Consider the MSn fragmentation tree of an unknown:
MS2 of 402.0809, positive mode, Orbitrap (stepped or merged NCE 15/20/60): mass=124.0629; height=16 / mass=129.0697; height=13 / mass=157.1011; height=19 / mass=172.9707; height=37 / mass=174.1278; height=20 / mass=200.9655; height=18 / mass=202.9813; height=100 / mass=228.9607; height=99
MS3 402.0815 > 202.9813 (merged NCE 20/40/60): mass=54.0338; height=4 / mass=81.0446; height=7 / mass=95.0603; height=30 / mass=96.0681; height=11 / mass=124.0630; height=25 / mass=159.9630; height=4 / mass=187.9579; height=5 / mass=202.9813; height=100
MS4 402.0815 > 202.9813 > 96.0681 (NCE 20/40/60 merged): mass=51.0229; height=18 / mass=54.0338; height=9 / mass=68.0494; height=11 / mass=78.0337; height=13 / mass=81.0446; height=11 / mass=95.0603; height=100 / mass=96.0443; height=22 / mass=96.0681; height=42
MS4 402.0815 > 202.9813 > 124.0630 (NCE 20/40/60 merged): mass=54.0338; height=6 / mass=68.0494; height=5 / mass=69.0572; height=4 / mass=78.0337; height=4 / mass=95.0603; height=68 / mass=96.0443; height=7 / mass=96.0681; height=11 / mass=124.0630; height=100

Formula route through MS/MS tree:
C19H21BrN3O2+ -(C13H13NO)-> C6H8BrN2O+ -(CBrO)-> C5H8N2+
C19H21BrN3O2+ -(C13H13NO)-> C6H8BrN2O+ -(Br)-> C6H8N2O+
adduct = [M+H]+
formula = C19H20BrN3O2
smiles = c1(C2N(C(=O)Nc3cc(Br)cn(C)c3=O)CC23CCC3)ccccc1
